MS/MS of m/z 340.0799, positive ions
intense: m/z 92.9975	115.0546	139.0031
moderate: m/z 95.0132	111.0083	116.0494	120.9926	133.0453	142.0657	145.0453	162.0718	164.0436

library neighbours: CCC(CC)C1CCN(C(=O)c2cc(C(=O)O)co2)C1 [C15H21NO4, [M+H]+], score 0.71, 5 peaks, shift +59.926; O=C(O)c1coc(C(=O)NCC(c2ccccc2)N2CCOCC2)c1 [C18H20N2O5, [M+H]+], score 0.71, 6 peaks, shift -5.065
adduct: [M+H]+
formula: C16H12F3NO4
precursor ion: C16H13F3NO4+
fragments: 164.0436 C10H6F2+, 139.0031 C6H3O4+, 120.9926 C6HO3+, 115.0546 C9H7+, 92.9975 C5HO2+
smiles: O=C(O)c1coc(C(=O)NC2CC2c2ccccc2C(F)(F)F)c1
instrument: Bruker timsTOF Pro 2
collision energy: 60 eV
ccs: 251.3
